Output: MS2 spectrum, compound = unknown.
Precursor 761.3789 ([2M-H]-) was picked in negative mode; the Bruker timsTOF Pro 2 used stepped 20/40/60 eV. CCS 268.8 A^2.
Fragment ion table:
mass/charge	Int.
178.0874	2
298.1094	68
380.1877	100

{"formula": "C23H27NO4", "smiles": "O=C(c1ccc(OC2CCCCC2)cc1)N1CCOC(c2cccc(O)c2)C1"}
